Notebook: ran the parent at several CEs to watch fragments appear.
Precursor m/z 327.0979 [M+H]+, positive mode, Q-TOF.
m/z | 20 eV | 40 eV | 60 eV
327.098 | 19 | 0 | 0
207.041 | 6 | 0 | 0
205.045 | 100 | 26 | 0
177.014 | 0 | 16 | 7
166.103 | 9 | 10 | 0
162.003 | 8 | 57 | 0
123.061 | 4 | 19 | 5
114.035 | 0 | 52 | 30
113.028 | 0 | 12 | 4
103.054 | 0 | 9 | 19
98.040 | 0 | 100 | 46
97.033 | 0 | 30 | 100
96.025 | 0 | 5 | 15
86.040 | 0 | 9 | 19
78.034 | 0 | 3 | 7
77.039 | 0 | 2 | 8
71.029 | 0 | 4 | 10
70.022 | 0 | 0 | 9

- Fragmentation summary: 166.103 C10H13FN+; 162.003 C5H5FNO2S+; 103.054 C8H7+; 98.040 C5H5FN+; 96.025 C5H3FN+
- Formula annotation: C15H16F2N2O2S
- Compound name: N-ethyl-5-fluoro-N-[1-(4-fluorophenyl)ethyl]pyridine-3-sulfonamide
- Output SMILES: c1cc(F)ccc1C(C)N(CC)S(=O)(=O)c1cncc(F)c1
